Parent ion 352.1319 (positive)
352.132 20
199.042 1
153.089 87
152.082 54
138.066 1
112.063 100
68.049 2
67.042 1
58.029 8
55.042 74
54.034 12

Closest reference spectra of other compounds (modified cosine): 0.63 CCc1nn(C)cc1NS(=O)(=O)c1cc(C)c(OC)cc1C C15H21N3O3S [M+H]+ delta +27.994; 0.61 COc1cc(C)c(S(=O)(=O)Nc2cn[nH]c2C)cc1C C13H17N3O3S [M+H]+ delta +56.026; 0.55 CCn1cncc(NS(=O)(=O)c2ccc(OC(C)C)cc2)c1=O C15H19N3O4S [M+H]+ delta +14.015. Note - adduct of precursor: [M+H]+. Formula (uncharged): C16H21N3O4S. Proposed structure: CCOc1ccc(S(=O)(=O)N2CCOc3c2c(C)nn3C)cc1C. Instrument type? Orbitrap ID-X. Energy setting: NCE 30.
